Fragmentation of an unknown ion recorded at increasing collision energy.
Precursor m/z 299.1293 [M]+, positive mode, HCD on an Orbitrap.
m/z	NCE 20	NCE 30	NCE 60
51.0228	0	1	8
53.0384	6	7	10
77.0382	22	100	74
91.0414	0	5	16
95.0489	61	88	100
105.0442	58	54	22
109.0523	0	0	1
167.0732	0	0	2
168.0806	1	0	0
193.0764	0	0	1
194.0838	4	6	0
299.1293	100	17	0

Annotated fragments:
77.0382 C6H5+
Empirical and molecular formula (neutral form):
C19H15N4+
How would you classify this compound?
Tetrazoles
Which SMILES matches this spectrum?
c1ccc(-c2nn(-c3ccccc3)[n+](-c3ccccc3)n2)cc1
What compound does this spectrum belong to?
Triphenyltetrazolium
